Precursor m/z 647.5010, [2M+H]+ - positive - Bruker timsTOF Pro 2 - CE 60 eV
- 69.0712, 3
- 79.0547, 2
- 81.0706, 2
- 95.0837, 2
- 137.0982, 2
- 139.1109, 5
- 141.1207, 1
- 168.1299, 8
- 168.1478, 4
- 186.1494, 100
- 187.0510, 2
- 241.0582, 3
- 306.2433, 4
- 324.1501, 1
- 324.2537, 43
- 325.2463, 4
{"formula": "C19H33NO3", "fragments": "324.2537 C19H34NO3+, 306.2433 C19H32NO2+, 186.1494 C10H20NO2+, 139.1109 C9H15O+, 69.0712 C5H9+", "smiles": "CC1CCCCC1CC(=O)N1CC2(CCOCC2)CCC1CO"}
